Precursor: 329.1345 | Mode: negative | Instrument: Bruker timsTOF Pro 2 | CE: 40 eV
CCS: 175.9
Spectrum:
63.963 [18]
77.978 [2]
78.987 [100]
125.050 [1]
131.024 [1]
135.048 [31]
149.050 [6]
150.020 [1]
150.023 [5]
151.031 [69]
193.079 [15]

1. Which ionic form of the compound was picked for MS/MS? [M-H]-
2. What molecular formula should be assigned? C15H23FN2O3S
3. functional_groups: amide, sulfone, aniline nitrogen, benzene ring, aryl fluoride
4. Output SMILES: CC(C)Nc1cc(F)ccc1NC(=O)CS(=O)(=O)C(C)(C)C
